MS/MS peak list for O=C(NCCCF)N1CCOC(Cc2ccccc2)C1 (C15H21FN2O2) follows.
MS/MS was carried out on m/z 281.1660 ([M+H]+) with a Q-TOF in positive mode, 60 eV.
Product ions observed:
91.0548 <100%>
115.0552 <13%>
117.0713 <5%>
Collision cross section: 162.3
